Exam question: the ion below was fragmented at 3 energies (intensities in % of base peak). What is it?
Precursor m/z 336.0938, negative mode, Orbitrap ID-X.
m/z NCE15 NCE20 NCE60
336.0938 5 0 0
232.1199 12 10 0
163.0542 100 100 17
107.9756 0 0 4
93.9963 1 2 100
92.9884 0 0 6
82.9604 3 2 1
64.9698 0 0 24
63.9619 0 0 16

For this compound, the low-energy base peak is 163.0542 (C5H11N2O2S-) and the high-energy base peak is 93.9963 (CH4NO2S-).
{"adduct": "[M-H]-", "fragments": "163.0542 C5H11N2O2S-; 93.9963 CH4NO2S-; 64.9698 HO2S-; 63.9619 O2S-", "formula": "C11H17F2N5O3S", "smiles": "CNS(=O)(=O)C1CCN(C(=O)Nc2cnn(C)c2C(F)F)C1", "name": "N-[5-(difluoromethyl)-1-methyl-1H-pyrazol-4-yl]-3-(methylsulfamoyl)pyrrolidine-1-carboxamide"}
